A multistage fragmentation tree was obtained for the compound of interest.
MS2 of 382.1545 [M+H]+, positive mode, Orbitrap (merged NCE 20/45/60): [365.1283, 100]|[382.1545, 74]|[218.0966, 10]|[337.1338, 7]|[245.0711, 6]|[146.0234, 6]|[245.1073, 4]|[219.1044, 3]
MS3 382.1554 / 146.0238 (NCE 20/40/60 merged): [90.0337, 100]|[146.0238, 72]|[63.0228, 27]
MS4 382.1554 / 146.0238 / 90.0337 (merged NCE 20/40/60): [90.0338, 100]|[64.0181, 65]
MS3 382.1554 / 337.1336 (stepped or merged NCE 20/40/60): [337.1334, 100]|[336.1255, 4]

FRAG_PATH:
C24H20N3O2+, minus C16H16N2 gives C8H4NO2+, minus C2O2 gives C6H4N+
C24H20N3O2+, minus CH3NO gives C23H17N2O+
{"formula": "C24H19N3O2", "smiles": "Cc1ccc(-c2cc(C(=O)Nc3ccccc3C(N)=O)c3ccccc3n2)cc1"}
